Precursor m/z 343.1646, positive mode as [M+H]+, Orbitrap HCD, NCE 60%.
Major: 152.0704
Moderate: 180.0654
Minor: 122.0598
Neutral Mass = 342.1580
Formula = C19H22N2O4
Fragments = 180.0654 C9H10NO3+, 152.0704 C8H10NO2+
Smiles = C1COC(c2ccccc2)CN1C(=O)Cn1cc(OC)c(=O)cc1C
